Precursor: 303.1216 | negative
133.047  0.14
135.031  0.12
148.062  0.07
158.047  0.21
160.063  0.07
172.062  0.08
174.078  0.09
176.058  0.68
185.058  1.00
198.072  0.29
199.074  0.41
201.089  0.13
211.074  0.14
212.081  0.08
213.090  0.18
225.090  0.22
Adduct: [M-H]-
Candidate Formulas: C13H16N6O3 (+1.6 ppm), C8H16F4N6O2 (+5.9 ppm), C13H18F6O (+8.9 ppm); 37 CHNOPSFCl formulas within 10 ppm
Formula: C13H16N6O3
Fragments: 225.090 C11H9N6-; 199.074 C9H7N6-; 185.058 C8H5N6-
Groups: carboxylic acid; morpholine; pyrazole; pyrimidine
Smiles: Nc1c(N2CCOC(CC(=O)O)C2)ncnc1-n1cccn1
Instrument: Bruker timsTOF Pro 2
Collision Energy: 40 eV
Ccs: 173.2
